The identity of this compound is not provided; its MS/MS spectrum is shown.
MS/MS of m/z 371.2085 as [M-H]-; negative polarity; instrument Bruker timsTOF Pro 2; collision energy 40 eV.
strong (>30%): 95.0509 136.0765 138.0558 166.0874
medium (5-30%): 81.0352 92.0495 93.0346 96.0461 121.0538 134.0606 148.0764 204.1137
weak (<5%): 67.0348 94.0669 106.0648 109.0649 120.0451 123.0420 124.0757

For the [M-H]- case the neutral comes to 371.2085 + 1.0073 = 372.2158 Da.
Taking C20H28N4O3 from the 51 candidates at 10 ppm (-1.0 ppm error, RDBE 9).
Annotated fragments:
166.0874 C9H12NO2-, loss of C11H15N3O
148.0764 C9H10NO-, loss of C11H17N3O2
138.0558 C7H8NO2-, loss of C13H19N3O
136.0765 C8H10NO-, loss of C12H17N3O2
134.0606 C8H8NO-, loss of C12H19N3O2
121.0538 C5H5N4-, loss of C15H22O3
96.0461 C5H6NO-, loss of C15H21N3O2
95.0509 C6H7O-, loss of C14H20N4O2
93.0346 C6H5O-, loss of C14H22N4O2
Substructures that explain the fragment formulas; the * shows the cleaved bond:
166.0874 *N1CCOCC1c1ccc(C)o1
95.0509 *C(*)c1ccc(C)o1
93.0346 *C(*)c1ccc(C)o1
This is N-(3-cyclohexyl-1-methyl-1H-pyrazol-4-yl)-3-(5-methylfuran-2-yl)morpholine-4-carboxamide (C20H28N4O3): Cc1ccc(C2COCCN2C(=O)Nc2cn(C)nc2C2CCCCC2)o1
